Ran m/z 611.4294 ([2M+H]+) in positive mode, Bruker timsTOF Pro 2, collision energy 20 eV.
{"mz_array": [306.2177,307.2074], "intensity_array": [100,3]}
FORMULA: C17H27N3O2
FRAGMENTS: 306.2177 C17H28N3O2+
